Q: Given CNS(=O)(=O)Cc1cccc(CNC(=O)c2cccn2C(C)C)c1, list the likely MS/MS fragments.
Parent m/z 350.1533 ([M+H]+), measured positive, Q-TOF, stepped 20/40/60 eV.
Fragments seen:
Strong (>30%): 94.029 [C5H4NO+] 110.097 [C7H12N+] 136.076 [C8H10NO+] 146.060 [C9H8NO+] 213.103 [C13H13N2O+] 255.150 [C16H19N2O+]
Medium (5-30%): 68.050 [C4H6N+] 105.070 [C8H9+] 120.081 [C8H10N+] 170.097 212.144 226.123 [C15H16NO+]
Collision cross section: 175.0
